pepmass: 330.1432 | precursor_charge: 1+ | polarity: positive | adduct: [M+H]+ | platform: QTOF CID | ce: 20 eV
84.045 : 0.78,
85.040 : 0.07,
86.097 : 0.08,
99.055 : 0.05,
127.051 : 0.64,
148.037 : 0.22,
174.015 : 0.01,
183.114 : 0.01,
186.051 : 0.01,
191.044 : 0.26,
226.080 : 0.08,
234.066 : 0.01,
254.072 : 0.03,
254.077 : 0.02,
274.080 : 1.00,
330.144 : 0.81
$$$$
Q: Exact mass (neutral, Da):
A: 329.1351
Q: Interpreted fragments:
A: 274.080 C11H11F3N3O2+, 191.044 C7H6F3N2O+, 148.037 C6H5F3N+, 127.051 C5H7N2O2+, 99.055 C4H7N2O+, 86.097 C5H12N+, 84.045 C4H6NO+
Q: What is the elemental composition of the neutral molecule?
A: C15H18F3N3O2
Q: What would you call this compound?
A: N-(1-tert-butyl-5-oxopyrrolidin-3-yl)-3-(trifluoromethyl)pyridine-4-carboxamide
Q: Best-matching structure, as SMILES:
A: CC(C)(C)N1CC(NC(=O)c2ccncc2C(F)(F)F)CC1=O
